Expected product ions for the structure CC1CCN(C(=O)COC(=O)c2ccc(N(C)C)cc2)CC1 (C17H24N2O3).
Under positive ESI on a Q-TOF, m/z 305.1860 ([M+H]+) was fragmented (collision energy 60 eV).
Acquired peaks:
strong (>30%): 134.0604 106.0652
medium (5-30%): 79.0542 77.0384 151.0630 96.0808 150.0558 148.0760 91.0539 105.0567
weak (<5%): 110.0967 120.0808 98.0958 111.1040
